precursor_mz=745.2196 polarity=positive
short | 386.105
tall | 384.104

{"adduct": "[2M+Na]+", "formula": "C19H20FNO3S", "instrument": "Bruker timsTOF Pro 2", "collision_energy": "40 eV", "ccs": "270.2"}
